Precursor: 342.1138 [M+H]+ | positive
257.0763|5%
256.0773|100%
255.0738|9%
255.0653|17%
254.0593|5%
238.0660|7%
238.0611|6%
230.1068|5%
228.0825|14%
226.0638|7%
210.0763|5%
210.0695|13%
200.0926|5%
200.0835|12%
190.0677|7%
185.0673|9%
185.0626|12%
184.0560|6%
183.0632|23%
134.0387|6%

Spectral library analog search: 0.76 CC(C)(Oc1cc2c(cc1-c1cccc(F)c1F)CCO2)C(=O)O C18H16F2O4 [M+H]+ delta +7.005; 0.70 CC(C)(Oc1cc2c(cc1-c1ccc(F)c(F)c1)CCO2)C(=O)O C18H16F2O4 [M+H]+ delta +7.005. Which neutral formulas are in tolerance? C19H16FNO4 (+0.5 ppm), C8H19ClF3N5O4 (-3.6 ppm), C11H15N7O6 (-5.4 ppm), C10H15F4N7S (+5.7 ppm); 73 CHNOPSFCl formulas within 10 ppm. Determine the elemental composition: C19H16FNO4. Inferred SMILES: CC(C)(Oc1cc2c(cc1-c1cc(F)cc(C#N)c1)CCO2)C(=O)O. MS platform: Bruker timsTOF Pro 2. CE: 40 eV. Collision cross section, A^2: 181.2.
